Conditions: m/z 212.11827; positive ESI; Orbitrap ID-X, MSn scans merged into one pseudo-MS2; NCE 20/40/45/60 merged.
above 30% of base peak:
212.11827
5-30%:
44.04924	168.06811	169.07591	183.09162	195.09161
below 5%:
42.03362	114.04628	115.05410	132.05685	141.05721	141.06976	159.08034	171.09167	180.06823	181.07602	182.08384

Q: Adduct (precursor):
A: [M+H]+
Q: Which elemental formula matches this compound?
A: C13H13N3
Q: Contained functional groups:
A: secondary amine; benzene ring; piperidine
Q: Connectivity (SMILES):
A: c12cc3c(cc1nccn2)C1CNCC3C1
Q: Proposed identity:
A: Varenicline
